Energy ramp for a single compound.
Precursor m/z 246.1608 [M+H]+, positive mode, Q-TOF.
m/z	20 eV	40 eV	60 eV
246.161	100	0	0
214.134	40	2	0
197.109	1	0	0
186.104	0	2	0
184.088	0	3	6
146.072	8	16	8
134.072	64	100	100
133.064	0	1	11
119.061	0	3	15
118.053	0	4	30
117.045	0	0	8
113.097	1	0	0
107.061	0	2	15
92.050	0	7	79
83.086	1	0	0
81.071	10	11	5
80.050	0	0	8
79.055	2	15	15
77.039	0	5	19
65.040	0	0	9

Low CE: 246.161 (C14H20N3O+) most intense. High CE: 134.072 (C7H8N3+) most intense.
FORMULA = C14H19N3O
SMILES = c12ccccc1[nH]c(NCC1(CCOC)CC1)n2
